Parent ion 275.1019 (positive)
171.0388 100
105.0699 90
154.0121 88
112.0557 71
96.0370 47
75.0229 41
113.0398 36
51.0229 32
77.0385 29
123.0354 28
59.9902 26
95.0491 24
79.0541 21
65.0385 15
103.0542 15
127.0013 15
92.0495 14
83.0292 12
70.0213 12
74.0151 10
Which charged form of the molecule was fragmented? [M+H]+
Formula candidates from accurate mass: C11H18ClF3O2 (-0.4 ppm), C15H15FN2S (+2.3 ppm), C14H14N2O4 (-2.7 ppm); 13 CHNOPSFCl formulas within 5 ppm
Identify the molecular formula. C15H15FN2S
Which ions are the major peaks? 171.0388 C7H8FN2S+, 154.0121 C7H5FNS+, 112.0557 C6H7FN+, 105.0699 C8H9+, 96.0370 C6H5F+, 77.0385 C6H5+, 75.0229 C6H3+, 59.9902 CH2NS+
Any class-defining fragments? 77.0385 = phenyl
2D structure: CC(NC(=S)Nc1ccc(F)cc1)c1ccccc1
Library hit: N-(4-fluorophenyl)-N'-(1-phenylethyl)thiourea
MS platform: Orbitrap ID-X, MSn scans merged into one pseudo-MS2
Energy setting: NCE 15/20/30/40/60 merged
